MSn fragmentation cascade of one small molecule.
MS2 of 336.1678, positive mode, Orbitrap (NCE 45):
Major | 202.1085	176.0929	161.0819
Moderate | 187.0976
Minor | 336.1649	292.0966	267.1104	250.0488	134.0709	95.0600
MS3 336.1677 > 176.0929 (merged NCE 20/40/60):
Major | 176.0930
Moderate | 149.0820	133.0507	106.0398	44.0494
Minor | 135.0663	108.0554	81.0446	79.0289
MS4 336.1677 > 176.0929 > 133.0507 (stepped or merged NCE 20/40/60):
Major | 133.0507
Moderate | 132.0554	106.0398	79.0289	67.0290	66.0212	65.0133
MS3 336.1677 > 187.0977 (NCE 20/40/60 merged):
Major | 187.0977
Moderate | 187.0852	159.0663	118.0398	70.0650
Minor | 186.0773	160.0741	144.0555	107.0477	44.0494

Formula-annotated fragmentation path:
C16H18N9+ -(C8H8N4)-> C8H10N5+ -(C2H5N)-> C6H5N4+
C16H18N9+ -(C6H7N5)-> C10H11N4+
Q: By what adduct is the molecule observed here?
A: [M+H]+
Q: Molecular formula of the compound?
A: C16H17N9
Q: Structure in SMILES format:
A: Cn1cnc2c(N3CCN(c4ncnc5cc[nH]c45)CC3)ncnc21
